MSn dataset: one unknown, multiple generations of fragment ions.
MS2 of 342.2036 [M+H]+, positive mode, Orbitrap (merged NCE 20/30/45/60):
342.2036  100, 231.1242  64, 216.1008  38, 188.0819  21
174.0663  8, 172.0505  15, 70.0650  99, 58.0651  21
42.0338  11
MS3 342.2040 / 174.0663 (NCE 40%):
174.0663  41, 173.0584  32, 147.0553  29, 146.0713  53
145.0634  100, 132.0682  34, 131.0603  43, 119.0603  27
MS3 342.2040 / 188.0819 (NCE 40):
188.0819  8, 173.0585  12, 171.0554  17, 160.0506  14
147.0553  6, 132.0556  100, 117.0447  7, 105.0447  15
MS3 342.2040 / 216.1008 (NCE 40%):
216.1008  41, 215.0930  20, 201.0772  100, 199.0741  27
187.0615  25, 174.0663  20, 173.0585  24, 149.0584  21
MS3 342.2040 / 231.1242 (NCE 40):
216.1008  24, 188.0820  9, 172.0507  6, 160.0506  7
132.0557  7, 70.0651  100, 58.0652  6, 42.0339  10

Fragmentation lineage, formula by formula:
C17H24N7O+, minus C8H16N4 gives C9H8N3O+
C17H24N7O+, minus C7H14N4 gives C10H10N3O+
C17H24N7O+, minus C6H12N3 gives C11H12N4O+
C17H24N7O+, minus C5H9N3 gives C12H15N4O+
Q: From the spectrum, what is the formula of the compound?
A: C17H23N7O
Q: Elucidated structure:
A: C(C)(C)c1n[nH]c(CN2CCN(c3cccc4[nH]c(=O)[nH]c34)CC2)n1
